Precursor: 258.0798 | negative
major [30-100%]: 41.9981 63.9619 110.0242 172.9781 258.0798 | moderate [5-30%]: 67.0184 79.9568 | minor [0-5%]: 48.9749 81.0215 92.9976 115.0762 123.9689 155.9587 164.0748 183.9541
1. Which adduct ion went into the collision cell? [M-H]-
2. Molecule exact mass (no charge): 259.0878
3. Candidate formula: C11H17NO4S
4. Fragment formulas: 172.9781 C5H3NO4S-; 110.0242 C5H4NO2-; 79.9568 O3S-; 63.9619 O2S-; 41.9981 CNO-
5. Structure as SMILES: CCC(CC)CS(=O)(=O)NC(=O)c1ccco1
6. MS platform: Orbitrap ID-X
7. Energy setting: NCE 45%
